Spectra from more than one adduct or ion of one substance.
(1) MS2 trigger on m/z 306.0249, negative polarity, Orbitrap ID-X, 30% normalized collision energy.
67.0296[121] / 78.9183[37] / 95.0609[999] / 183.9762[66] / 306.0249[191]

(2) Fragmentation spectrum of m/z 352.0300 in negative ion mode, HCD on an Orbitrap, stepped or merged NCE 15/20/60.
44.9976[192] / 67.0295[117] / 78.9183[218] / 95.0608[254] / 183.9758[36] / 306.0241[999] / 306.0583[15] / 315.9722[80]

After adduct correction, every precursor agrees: 307.0322 from 306.0249 as [M-H]-, 307.0318 from 352.0300 as [M+HCOO]-.
Formula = C13H14BrN3O
Fragments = from the [M-H]- precursor, 183.9762 C7H7BrN-, 95.0609 C5H7N2-, 78.9183 Br-, 67.0296 C3H3N2-
Smiles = CCn1cc(C(=O)Nc2ccc(Br)c(C)c2)cn1
